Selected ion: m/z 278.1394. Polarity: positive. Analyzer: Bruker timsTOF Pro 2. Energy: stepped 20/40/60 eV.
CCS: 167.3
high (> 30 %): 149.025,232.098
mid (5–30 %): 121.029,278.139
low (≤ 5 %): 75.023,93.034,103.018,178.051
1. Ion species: [M+H]+
2. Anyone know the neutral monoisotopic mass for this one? 277.1314
3. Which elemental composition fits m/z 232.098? C13H14NO3+
4. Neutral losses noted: C2H6O (ethanol) to 232.098
5. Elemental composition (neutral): C15H19NO4
6. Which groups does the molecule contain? carboxylic acid; amide; benzene ring; piperidine
7. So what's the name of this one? 4-(4-ethoxypiperidine-1-carbonyl)benzoic acid
8. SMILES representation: CCOC1CCN(C(=O)c2ccc(C(=O)O)cc2)CC1
